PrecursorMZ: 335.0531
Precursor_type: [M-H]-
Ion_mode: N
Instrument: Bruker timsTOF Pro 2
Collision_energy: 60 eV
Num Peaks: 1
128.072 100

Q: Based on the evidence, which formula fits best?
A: C15H16N2O3S2
Q: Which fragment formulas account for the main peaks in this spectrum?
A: 128.072 C6H10NO2-
Q: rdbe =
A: 9
Q: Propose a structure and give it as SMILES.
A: O=C(O)C1CCCN(C(=O)Cc2csc(-c3cccs3)n2)C1
